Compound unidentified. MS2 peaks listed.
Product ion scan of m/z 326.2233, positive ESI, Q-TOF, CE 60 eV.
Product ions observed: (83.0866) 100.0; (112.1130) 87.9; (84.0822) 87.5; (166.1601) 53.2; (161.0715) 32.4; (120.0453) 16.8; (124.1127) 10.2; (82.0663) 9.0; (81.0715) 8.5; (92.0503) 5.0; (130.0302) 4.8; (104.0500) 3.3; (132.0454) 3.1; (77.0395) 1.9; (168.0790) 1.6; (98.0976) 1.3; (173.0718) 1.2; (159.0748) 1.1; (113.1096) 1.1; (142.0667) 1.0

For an [M+H]+ ion, the uncharged species has mass 326.2233 - 1.0073 = 325.2160 Da.
Of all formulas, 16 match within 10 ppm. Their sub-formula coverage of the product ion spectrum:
C17H28FN3O2 -1.6 ppm, 90%
C20H27N3O +1.9 ppm, 99%
C18H32NO2P -3.2 ppm, 89%
C15H27F4N3 +5.9 ppm, 91%
C13H24FN9 +6.6 ppm, 93%
The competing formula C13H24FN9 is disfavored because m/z 130.0302, explained by C20H27N3O as C8H4NO+, is not a subformula ion of it.
Consensus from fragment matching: C20H27N3O (+1.9 ppm error, RDBE 9).
Main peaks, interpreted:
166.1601 C11H20N+, loss of C9H8N2O
161.0715 C9H9N2O+, loss of C11H19N
124.1127 C8H14N+, loss of C12H14N2O
112.1130 C7H14N+, loss of C13H14N2O
84.0822 C5H10N+, loss of C15H18N2O
83.0866 C6H11+, loss of C14H17N3O
82.0663 C5H8N+, loss of C15H20N2O
Compound: Cn1c(CN(CC2CC2)C2CCCCC2)nc2ccccc2c1=O; Formula: C20H27N3O
